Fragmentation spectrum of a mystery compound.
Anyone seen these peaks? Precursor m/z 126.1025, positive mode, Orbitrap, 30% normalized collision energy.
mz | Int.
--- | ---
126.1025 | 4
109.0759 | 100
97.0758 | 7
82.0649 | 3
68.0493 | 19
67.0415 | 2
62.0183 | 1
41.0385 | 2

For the [M+H]+ case the neutral comes to 126.1025 - 1.0073 = 125.0952 Da.
Lone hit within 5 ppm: C6H11N3; error -0.6 ppm; RDBE 3.
Sub-formulas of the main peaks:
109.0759 C6H9N2+, loss of ammonia (H3N)
97.0758 C5H9N2+, loss of CH3N
Fragments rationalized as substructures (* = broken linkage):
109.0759 *CCc1cn(C)cn1
97.0758 *Cc1cn(C)cn1
Class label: Organonitrogen compounds / Amines
Assigned: 1-Methylhistamine / C6H11N3 / Cn1cnc(CCN)c1
